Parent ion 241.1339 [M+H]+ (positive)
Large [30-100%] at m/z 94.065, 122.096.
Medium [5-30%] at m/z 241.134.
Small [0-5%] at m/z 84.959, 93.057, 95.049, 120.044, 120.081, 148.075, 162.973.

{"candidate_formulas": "C7H18ClFN6 (+0.3 ppm), C15H16N2O (+1.5 ppm), C12H17FN2O2 (-3.3 ppm); 4 CHNOPSFCl formulas within 5 ppm", "formula": "C15H16N2O", "fragments": "122.096 C8H12N+, 94.065 C6H8N+", "class": "Benzene and substituted derivatives / N-phenylureas", "smiles": "c1cccc(NC(=O)Nc2ccc(CC)cc2)c1", "name": "INH14", "instrument": "Orbitrap ID-X", "collision_energy": "NCE 30"}
